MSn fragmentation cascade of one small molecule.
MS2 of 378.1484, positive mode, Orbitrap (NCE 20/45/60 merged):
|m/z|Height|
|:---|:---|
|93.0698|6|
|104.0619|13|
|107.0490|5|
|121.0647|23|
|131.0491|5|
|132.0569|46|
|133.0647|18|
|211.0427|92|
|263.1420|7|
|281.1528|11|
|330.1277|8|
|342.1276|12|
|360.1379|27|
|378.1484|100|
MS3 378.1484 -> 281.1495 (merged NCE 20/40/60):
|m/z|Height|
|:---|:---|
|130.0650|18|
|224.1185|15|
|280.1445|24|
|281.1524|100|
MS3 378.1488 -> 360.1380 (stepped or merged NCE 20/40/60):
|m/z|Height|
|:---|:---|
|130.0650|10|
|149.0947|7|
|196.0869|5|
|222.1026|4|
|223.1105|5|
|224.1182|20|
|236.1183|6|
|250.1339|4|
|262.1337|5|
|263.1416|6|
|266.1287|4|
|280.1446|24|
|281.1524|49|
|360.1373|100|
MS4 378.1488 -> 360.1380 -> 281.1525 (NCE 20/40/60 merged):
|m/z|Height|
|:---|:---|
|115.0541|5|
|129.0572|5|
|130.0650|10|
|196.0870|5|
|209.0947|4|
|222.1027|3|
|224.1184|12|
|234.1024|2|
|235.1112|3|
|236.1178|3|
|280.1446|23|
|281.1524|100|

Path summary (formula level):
C18H24N3O4S+ -(H2O)-> C18H22N3O3S+ -(CH3O2S)-> C17H19N3O+
Question: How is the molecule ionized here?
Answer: [M+H]+
Question: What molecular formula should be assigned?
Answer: C18H23N3O4S
Question: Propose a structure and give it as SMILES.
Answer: CCc1ccc(S(C)(=O)=O)cc1C(=O)Nc1cc(C2CCOCC2)[nH]n1
